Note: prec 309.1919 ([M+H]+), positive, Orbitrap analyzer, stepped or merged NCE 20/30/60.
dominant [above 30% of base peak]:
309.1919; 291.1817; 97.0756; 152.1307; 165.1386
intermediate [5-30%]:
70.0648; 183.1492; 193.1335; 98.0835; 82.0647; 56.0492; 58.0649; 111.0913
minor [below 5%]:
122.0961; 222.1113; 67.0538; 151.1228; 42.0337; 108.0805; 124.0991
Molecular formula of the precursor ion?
C15H25N4O3+
Fragment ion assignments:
291.1817 C15H23N4O2+, 165.1386 C10H17N2+, 152.1307 C9H16N2+, 97.0756 C5H9N2+, 70.0648 C4H8N+
Can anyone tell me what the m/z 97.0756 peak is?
C5H9N2+
Which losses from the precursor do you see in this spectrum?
H2O (water) to 291.1817
What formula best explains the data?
C15H24N4O3
Rings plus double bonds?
6
Groups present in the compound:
amide, alcohol, tertiary amine, piperazine
Output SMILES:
N1(CC(=O)Nc2cc(C)on2)CCN(CC(O)C2CC2)CC1
